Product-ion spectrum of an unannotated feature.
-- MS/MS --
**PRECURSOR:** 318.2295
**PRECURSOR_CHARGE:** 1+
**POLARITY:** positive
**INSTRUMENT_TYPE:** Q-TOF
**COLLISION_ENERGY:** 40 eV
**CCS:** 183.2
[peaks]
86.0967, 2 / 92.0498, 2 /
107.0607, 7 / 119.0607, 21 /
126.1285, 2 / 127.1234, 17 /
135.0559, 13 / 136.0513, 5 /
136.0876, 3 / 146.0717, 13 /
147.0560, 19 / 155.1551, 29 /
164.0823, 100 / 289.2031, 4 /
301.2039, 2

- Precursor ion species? [M+H]+
- Provide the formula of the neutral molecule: C17H27N5O
- Best-matching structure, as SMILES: C1CCCCN1C1CCN(C(=O)c2cn[nH]c2C2CCNC2)C1
